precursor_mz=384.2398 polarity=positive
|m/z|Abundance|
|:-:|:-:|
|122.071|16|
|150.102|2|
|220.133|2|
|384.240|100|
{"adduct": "[M+H]+", "formula": "C21H29N5O2", "fragments": "122.071 C6H8N3+", "class": "Diazinanes / Piperazines", "smiles": "c1(N2CCN(CCCCN3C(=O)C4C5CCC(C5)C4C3=O)CC2)ncccn1", "name": "Tandospirone", "instrument": "Orbitrap ID-X", "collision_energy": "20% (normalized)"}
